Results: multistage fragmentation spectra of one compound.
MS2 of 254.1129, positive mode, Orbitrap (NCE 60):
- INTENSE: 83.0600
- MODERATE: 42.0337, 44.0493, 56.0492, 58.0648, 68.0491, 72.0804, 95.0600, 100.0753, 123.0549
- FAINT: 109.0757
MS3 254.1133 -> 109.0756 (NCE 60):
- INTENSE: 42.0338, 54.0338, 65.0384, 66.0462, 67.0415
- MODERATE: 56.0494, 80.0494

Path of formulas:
C11H16N3O4+ -(C5H7NO4)-> C6H9N2+
ADDUCT	[M+H]+
FORMULA	C11H15N3O4
SMILES	CCN1C(=O)COC(C(=O)O)C1c1ccnn1C
